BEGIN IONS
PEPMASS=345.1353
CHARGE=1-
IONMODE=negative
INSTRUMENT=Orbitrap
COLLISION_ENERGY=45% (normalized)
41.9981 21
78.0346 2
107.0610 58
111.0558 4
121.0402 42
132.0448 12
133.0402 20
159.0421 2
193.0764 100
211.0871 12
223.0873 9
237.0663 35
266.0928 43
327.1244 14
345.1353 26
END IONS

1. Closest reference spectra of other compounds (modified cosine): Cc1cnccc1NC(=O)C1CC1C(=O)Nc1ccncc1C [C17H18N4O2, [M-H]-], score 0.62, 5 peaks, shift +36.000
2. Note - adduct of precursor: [M-H]-
3. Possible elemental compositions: C20H18N4O2 (-1.2 ppm), C10H24FN4O6P (+2.4 ppm), C11H26N2O8S (+4.6 ppm); 38 CHNOPSFCl formulas within 5 ppm
4. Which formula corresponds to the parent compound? C20H18N4O2
5. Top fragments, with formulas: 327.1244 C20H15N4O-, 266.0928 C15H12N3O2-, 237.0663 C14H9N2O2-, 193.0764 C13H9N2-, 133.0402 C7H5N2O-, 121.0402 C6H5N2O-, 107.0610 C6H7N2-, 41.9981 CNO-
6. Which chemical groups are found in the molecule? amide; benzene ring; pyridine
7. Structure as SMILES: Cc1ccnc(NC(=O)c2cccc(NC(=O)c3cccnc3)c2C)c1
